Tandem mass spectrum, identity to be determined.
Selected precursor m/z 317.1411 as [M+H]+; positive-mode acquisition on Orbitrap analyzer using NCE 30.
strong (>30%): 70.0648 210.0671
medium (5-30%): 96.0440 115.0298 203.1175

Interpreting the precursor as [M+H]+ gives M = 317.1411 - 1.0073, i.e. 316.1338 Da.
Formula: C16H17FN4O2, +0.9 ppm, RDBE 10 (one of 22 candidates at 5 ppm).
Key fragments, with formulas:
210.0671 C9H9FN3O2+, loss of C7H9N
203.1175 C12H15N2O+, loss of C4H3FN2O
115.0298 C4H4FN2O+, loss of C12H14N2O
96.0440 C5H6NO+, loss of C11H12FN3O
70.0648 C4H8N+, loss of C12H10FN3O2; pyrrolinium (proline/pyrrolidine immonium)
Substructure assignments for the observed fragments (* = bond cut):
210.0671 *C(=O)N1CCC(Oc2ncc(F)cn2)C1
203.1175 *C1CCN(C(=O)Nc2ccc(C)cc2)C1
115.0298 *Oc1ncc(F)cn1
96.0440 *C(=O)N1CCC(*)C1
Record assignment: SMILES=Cc1ccc(NC(=O)N2CCC(Oc3ncc(F)cn3)C2)cc1; formula=C16H17FN4O2
